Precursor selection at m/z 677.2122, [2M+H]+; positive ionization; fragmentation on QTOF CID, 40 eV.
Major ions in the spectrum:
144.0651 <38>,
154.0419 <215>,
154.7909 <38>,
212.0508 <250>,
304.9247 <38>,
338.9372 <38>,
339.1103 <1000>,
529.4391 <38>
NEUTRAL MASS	338.1033
FORMULA	C16H19ClN2O4
PRECURSOR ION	C32H39Cl2N4O8+
SMILES	c1(Cl)cccc(C2C(C(=O)N(C)CC(=O)O)CCC(=O)N2C)c1
